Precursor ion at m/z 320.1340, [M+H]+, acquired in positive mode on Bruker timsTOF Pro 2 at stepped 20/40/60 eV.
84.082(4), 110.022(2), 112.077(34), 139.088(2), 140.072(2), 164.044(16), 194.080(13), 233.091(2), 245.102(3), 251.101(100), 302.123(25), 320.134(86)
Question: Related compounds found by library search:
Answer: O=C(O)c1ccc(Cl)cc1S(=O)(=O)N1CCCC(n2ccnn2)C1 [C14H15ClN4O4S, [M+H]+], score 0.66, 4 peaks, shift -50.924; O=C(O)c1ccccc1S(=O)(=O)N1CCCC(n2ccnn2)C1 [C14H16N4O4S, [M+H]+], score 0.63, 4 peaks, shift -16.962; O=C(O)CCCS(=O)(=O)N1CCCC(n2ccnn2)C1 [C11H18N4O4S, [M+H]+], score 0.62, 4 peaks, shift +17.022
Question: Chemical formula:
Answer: C12H16F3N5O2
Question: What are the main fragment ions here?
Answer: 302.123 C12H15F3N5O+, 251.101 C10H14F3N2O2+, 194.080 C8H11F3NO+, 164.044 C5H5F3N3+, 112.077 C6H10NO+, 84.082 C5H10N+
Question: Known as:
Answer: 1,3-dimethyl-2-oxo-N-[3,3,3-trifluoro-2-(1H-1,2,4-triazol-1-yl)propyl]pyrrolidine-3-carboxamide
Question: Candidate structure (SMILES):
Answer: CN1CCC(C)(C(=O)NCC(n2cncn2)C(F)(F)F)C1=O
